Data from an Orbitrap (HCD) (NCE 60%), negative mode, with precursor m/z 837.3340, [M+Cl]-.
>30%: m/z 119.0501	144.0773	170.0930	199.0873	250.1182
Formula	C40H50N8O10
Precursor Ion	C40H50ClN8O10-
Fragments	199.0873 C12H11N2O-, 144.0773 C5H10N3O2-, 119.0501 C8H7O-
Class	Amino acids, peptides, and analogues
Smiles	CC(NC(=O)C(N)Cc1ccc(O)cc1)C(=O)NC(Cc1ccccc1)C(=O)NCC(=O)NC(Cc1ccc(O)cc1)C(=O)N1CCCC1C(=O)NC(CO)C(N)=O
Name	Dermorphin
